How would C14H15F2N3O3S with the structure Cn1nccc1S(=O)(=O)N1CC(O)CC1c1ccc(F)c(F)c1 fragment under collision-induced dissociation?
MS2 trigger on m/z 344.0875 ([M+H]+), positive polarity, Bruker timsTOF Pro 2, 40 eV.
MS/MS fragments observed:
327.0787 35
326.0808 57
204.0444 999
180.0632 207
174.0346 70
165.0525 63
165.0481 30
164.0426 48
163.0182 36
160.0577 53
153.0517 102
147.0225 438
145.0075 930
133.0453 71
127.0371 47
123.0560 31
97.0404 212
83.0613 460
82.0538 416
81.0461 266
Ion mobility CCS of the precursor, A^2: 167.5
